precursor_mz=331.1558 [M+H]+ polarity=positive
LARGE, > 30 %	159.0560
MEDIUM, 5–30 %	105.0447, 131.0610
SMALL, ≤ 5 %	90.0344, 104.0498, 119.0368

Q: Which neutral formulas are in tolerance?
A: C20H18N4O (+1.4 ppm), C10H24F2N6S2 (+4.0 ppm), C11H24ClFN4O4 (+4.6 ppm), C14H20F2N4O3 (-5.5 ppm); 50 CHNOPSFCl formulas within 10 ppm
Q: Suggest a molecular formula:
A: C20H18N4O
Q: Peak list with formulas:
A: 159.0560 C9H7N2O+; 131.0610 C8H7N2+; 104.0498 C7H6N+
Q: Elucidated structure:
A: C=CCN(Cc1ccc(C#N)cc1)C(=O)c1nc(C)n2ccccc12
Q: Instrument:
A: Bruker timsTOF Pro 2
Q: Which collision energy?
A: 20/40/60 eV combined
Q: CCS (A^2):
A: 183.6
